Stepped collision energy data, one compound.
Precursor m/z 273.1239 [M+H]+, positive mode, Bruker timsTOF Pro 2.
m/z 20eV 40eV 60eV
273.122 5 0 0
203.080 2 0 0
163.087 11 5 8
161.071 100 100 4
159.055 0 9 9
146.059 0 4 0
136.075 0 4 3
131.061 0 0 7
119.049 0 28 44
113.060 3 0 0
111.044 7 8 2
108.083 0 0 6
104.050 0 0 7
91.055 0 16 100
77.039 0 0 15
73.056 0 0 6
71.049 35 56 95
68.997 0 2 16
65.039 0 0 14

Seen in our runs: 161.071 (C9H9N2O+) tops the low-energy scan, 91.055 (C7H7+) tops the high-energy scan.
Question: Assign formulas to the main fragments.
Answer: 161.071 C9H9N2O+; 119.049 C8H7O+; 91.055 C7H7+; 77.039 C6H5+; 71.049 C4H7O+; 65.039 C5H5+
Question: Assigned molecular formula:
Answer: C15H16N2O3
Question: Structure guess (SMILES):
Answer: c1cc2c(cc1-c1noc(CC3CCCO3)n1)CCO2
